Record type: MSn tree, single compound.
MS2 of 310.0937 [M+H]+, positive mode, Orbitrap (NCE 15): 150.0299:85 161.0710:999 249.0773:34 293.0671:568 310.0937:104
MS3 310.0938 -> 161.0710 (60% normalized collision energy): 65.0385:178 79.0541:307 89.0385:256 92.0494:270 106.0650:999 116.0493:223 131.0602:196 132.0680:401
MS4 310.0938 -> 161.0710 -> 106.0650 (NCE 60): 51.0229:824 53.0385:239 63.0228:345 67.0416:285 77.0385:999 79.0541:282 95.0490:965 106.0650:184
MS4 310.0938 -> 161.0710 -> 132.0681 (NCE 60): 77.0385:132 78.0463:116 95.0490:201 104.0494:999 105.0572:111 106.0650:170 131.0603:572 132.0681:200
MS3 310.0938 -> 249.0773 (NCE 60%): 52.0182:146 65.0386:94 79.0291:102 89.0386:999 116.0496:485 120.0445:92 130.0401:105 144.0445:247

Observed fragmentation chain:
C15H12N5O3+ -(C6H3N3O2)-> C9H9N2O+ -(C2HNO)-> C7H8N+
C15H12N5O3+ -(C6H3N3O2)-> C9H9N2O+ -(CHO)-> C8H8N2+
C15H12N5O3+ -(CH3NO2)-> C14H9N4O+
Q: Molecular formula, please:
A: C15H11N5O3
Q: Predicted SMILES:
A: NC(=O)c1nccnc1C(=O)Nc1cccc(-c2ncco2)c1
